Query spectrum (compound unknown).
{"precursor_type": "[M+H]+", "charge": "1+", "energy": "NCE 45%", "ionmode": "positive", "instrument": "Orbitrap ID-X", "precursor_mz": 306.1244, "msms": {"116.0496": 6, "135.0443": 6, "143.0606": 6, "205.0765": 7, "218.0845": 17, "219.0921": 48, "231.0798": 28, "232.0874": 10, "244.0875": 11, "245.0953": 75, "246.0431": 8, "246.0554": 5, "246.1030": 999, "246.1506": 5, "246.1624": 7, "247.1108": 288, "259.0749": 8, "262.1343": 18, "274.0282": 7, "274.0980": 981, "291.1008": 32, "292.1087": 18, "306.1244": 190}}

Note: [M+H]+ assumed; M = 306.1244 - 1.0073 = 305.1171 Da.
5 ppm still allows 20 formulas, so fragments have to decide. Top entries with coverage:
C11H20F4NO2P +1.1 ppm, 98%
C9H17FN7O2P +1.9 ppm, 99%
C18H15N3O2 +2.3 ppm, 99%
C10H16F5N3O2 +2.8 ppm, 99%
C8H13F2N9O2 +3.6 ppm, 98%
Tied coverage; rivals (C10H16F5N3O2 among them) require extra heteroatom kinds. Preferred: C18H15N3O2, +2.3 ppm, RDBE 13.
Formulas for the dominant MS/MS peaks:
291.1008 C17H13N3O2+, loss of a methyl radical (CH3)
274.0980 C17H12N3O+, loss of methanol (CH4O)
246.1030 C16H12N3+, loss of C2H4O2
Proposed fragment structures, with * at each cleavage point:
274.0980 *C(=O)c1c(-c2ccccc2)nc2n(C)c3ccccc3n12
246.1030 *c1c(-c2ccccc2)nc2n(C)c3ccccc3n12
This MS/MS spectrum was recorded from COC(=O)c1c(-c2ccccc2)nc2n(C)c3ccccc3n12, which has the formula C18H15N3O2.
